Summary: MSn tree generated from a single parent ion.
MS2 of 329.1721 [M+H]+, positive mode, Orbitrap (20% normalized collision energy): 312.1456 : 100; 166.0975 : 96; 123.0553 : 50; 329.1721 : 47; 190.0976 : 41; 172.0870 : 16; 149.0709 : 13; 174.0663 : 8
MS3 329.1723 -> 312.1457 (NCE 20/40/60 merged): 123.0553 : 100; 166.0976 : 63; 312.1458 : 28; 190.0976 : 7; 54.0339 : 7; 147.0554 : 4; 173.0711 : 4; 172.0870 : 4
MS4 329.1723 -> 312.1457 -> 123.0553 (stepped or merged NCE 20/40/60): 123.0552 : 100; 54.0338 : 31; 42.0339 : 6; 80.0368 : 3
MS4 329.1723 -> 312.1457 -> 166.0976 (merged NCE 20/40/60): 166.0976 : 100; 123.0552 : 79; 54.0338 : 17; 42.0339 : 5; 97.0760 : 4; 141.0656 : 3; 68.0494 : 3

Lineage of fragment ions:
C16H21N6O2+ -(H3N)-> C16H18N5O2+ -(C10H11N3O)-> C6H7N2O+
C16H21N6O2+ -(H3N)-> C16H18N5O2+ -(C8H6N2O)-> C8H12N3O+
Which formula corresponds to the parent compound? C16H20N6O2
SMILES: c1(C(N)=O)cccnc1N1CCN(C(=O)c2cc(C)nn2C)CC1
